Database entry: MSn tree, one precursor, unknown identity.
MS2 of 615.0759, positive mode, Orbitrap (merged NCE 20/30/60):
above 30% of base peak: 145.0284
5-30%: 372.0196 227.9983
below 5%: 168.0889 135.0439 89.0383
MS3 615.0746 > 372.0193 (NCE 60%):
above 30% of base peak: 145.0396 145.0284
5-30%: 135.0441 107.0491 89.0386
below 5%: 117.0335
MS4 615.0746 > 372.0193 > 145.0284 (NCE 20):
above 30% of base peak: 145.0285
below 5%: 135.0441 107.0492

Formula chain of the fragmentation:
C29H25Cl2N2O7S+ -(C10H13NO4S)-> C19H12Cl2NO3+ -(C10H7Cl2NO)-> C9H5O2+
Adduct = [M+H]+
Formula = C29H24Cl2N2O7S
Smiles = CS(=O)(=O)c1cccc(CC(NC(=O)c2c(Cl)cc3c(c2Cl)CCN(C(=O)c2ccc4ccoc4c2)C3)C(=O)O)c1
Name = Lifitegrast
